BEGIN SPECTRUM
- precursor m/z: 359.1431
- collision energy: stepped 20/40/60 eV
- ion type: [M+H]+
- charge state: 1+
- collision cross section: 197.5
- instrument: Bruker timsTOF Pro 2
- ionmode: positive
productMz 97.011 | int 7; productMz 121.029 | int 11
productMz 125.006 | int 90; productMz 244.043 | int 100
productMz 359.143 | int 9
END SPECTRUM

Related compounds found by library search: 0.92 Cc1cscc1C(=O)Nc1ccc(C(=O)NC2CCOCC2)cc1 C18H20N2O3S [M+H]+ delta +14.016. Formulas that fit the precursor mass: C12H28ClN4O2PS (-0.2 ppm), C19H22N2O3S (+2.0 ppm), C15H26F3O2PS (+4.2 ppm); 91 CHNOPSFCl formulas within 10 ppm. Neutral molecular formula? C19H22N2O3S. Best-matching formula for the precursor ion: C19H23N2O3S+. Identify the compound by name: 5-methyl-N-{4-[methyl(oxan-4-yl)carbamoyl]phenyl}thiophene-3-carboxamide. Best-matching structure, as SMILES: Cc1cc(C(=O)Nc2ccc(C(=O)N(C)C3CCOCC3)cc2)cs1.
